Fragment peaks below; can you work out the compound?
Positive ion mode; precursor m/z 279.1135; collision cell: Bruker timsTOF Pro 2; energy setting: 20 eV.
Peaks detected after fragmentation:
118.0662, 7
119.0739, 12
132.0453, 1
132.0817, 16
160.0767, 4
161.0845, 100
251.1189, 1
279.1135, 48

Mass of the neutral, [M+H]+ basis: 279.1135 - 1.0073 = 278.1062 Da
Mass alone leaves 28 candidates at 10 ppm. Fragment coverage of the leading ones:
C14H15FN2O3 -1.6 ppm, 99%
C17H14N2O2 +2.5 ppm, 100%
C7H12F2N8O2 +3.9 ppm, 100%
C12H15ClN6 +5.6 ppm, 99%
C10H11FN8O +8.0 ppm, 100%
Peak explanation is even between C17H14N2O2 and C7H12F2N8O2. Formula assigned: C17H14N2O2 (+2.5 ppm, RDBE 12).
Breaking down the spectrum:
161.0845 C10H11NO+, loss of C7H4NO
160.0767 C10H10NO+, loss of C7H5NO
132.0817 C9H10N+, loss of C8H5NO2
119.0739 C8H9N+, loss of C9H6NO2
118.0662 C8H8N+, loss of C9H7NO2
Give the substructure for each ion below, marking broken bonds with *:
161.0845 *CC(=O)N1CCc2ccccc21
160.0767 *CC(=O)N1CCc2ccccc21
119.0739 *N1CCc2ccccc21
118.0662 *N1CCc2ccccc21
Answer: C17H14N2O2, c1ccc2c(c1)N(C(=O)COc1ccc(C#N)cc1)CC2
